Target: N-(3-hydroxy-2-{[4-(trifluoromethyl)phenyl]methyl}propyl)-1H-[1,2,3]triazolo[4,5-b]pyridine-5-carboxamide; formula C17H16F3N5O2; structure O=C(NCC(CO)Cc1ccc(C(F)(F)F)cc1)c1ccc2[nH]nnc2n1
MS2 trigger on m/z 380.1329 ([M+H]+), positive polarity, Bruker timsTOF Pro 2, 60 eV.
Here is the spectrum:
| m/z | rel. int. |
|---|---|
| 91.030 | 17 |
| 109.044 | 25 |
| 119.025 | 37 |
| 119.036 | 100 |
| 128.063 | 17 |
| 130.078 | 16 |
| 133.045 | 19 |
| 153.052 | 39 |
| 159.042 | 82 |
| 159.061 | 16 |
| 164.044 | 34 |
| 179.068 | 16 |
